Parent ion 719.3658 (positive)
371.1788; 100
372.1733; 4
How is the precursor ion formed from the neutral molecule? [2M+Na]+
Neutral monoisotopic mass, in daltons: 348.1871
Write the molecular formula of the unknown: C19H28N2O2S
Instrument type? Bruker timsTOF Pro 2
Collision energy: 60 eV
CCS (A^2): 283.2
